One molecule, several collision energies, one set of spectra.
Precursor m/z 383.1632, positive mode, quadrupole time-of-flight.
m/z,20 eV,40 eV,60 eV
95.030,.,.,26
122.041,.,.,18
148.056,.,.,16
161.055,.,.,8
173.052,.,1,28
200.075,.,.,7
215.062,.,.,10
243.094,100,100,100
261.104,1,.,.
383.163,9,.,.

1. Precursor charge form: [M+H]+
2. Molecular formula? C19H19FN6O2
3. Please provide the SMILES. O=C(c1nn(-c2cccc(F)c2)c2c1CCCC2)N1CCn2c(n[nH]c2=O)C1
